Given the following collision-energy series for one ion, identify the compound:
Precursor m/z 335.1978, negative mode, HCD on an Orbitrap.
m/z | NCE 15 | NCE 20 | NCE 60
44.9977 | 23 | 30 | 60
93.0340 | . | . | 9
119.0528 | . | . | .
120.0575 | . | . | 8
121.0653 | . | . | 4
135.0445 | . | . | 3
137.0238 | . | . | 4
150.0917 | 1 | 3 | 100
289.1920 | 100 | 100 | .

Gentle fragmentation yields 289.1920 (C17H25N2O2-) as the main ion, while stronger fragmentation makes 150.0917 (C9H12NO-) the main ion.
1. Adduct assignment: [M+HCOO]-
2. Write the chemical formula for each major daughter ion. 289.1920 C17H25N2O2-; 150.0917 C9H12NO-
3. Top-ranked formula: C17H26N2O2
4. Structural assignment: CC(c1cccc(O)c1)N(C)C(=O)NC1CCCCCC1
